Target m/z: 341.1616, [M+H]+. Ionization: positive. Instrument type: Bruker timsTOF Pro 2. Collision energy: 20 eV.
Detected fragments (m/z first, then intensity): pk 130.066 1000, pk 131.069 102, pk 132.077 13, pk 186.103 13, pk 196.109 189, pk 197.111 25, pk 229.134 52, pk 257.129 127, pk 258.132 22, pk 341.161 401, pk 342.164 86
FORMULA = C18H20N4O3
RDBE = 11
SMILES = COC1CC(c2nc(C)no2)N(C(=O)Cn2ccc3ccccc32)C1
